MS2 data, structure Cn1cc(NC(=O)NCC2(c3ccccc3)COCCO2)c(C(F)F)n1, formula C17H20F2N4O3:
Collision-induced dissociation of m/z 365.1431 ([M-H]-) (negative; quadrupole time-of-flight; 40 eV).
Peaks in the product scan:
abundant, >30%: [126.047 [C5H5FN3-]]
less abundant, 5-30%: [95.025 146.054 [C5H6F2N3-] 157.009 172.033 [C6H4F2N3O-]]
low abundance, <5%: [157.015]
Collision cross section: 189.7
